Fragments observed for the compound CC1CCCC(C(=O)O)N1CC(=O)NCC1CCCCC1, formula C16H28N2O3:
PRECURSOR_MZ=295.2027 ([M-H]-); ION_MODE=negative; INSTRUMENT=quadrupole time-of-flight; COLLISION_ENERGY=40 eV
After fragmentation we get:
251.2124 (100)[C15H27N2O-] 277.1915 (44)[C16H25N2O2-] 138.0927 (37)[C8H12NO-] 169.1350 (23)[C9H17N2O-] 295.2011 (16)[C16H27N2O3-] 140.0712 (13)[C7H10NO2-] 154.1245 (13)[C9H16NO-] 154.0871 (8)[C8H12NO2-]
235.1818 (6)[C14H23N2O-] 97.0660 (6)[C6H9O-] 259.1811 (4)[C16H23N2O-] 249.1966 (4)[C15H25N2O-] 92.0501 (4)[C6H6N-] 108.0808 (4)[C7H10N-] 181.1354 (3)[C10H17N2O-]
Ion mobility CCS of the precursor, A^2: 176.4
